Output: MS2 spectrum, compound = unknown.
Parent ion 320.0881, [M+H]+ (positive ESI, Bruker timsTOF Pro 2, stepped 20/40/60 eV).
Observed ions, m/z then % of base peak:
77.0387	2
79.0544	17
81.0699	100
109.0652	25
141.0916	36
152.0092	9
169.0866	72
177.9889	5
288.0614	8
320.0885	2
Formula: C12H15F2N3O3S
Groups: ester; amide; methoxy
Smiles: COC(=O)C1CCCC(C(=O)Nc2nnc(C(F)F)s2)C1
